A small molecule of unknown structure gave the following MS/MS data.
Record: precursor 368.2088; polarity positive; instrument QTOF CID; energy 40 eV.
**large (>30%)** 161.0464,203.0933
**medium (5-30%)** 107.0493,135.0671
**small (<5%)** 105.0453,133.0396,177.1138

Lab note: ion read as [M+H]+, so M = 368.2088 - 1.0073 = 367.2015 Da.
Taking C20H25N5O2 from the 35 candidates at 10 ppm (+1.9 ppm error, RDBE 11).
Breaking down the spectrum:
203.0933 C10H11N4O+, loss of C10H15NO
161.0464 C7H5N4O+, loss of C13H21NO
135.0671 C6H7N4+, loss of C14H19NO2
107.0493 C7H7O+, loss of C13H19N5O; hydroxybenzyl
Bond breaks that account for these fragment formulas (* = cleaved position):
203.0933 *C(=O)Nc1cnc2c(cnn2C(C)C)c1
161.0464 *C(=O)Nc1cnc2c(cnn2*)c1
135.0671 *Nc1cnc2c(cnn2*)c1
107.0493 *Cc1ccc(O)cc1
The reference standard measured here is 1-[4-(4-hydroxyphenyl)butan-2-yl]-3-[1-(propan-2-yl)-1H-pyrazolo[3,4-b]pyridin-5-yl]urea, C20H25N5O2, CC(C)n1ncc2cc(NC(=O)NC(C)CCc3ccc(O)cc3)cnc21.
